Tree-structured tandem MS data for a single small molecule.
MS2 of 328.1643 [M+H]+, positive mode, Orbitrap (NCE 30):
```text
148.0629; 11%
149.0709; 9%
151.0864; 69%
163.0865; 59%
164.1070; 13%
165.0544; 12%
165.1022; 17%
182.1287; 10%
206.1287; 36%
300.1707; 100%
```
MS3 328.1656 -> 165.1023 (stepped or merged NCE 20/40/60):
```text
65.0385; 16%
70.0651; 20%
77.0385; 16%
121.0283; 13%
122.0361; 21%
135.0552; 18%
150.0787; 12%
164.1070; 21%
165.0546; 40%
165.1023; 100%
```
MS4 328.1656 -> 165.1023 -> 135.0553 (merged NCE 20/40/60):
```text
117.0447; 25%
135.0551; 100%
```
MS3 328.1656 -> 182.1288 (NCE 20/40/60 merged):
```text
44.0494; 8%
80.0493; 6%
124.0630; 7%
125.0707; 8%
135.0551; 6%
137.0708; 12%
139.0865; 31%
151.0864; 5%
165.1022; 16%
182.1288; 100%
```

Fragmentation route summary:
C18H22N3O3+ -(C9H9NO2)-> C9H13N2O+ -(C2H6)-> C7H7N2O+
C18H22N3O3+ -(C9H6O2)-> C9H16N3O+
Formula	C18H21N3O3
Smiles	COc1cc(N2CCN(CCOc3ccccc3)CC2=O)ccn1
